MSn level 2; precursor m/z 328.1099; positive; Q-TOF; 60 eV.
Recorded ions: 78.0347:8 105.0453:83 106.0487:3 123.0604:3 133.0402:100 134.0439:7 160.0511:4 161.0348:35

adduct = [M+H]+
formula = C17H14FN3O3
smiles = c12ccc(C(=O)N3CCOc4cccc(F)c4C3)cc1[nH]c(=O)[nH]2
